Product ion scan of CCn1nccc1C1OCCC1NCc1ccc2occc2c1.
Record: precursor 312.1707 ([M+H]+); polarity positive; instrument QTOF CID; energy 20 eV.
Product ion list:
strong (>30%): 131.0497 [C9H7O+] 312.1714 [C18H22N3O2+]
medium (5-30%): 109.0762 [C6H9N2+] 239.1188
weak (<5%): 227.1186
